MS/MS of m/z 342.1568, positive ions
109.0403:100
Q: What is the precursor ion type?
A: [M+H]+
Q: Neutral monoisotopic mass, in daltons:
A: 341.1488
Q: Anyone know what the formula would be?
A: C17H19N5O3
Q: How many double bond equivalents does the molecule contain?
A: 11
Q: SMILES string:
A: Cc1cc(C(=O)Nc2cccc(-c3noc(=O)[nH]3)c2)nn1C(C)(C)C
Q: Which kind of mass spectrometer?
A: Bruker timsTOF Pro 2
Q: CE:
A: 60 eV
Q: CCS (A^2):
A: 190.8
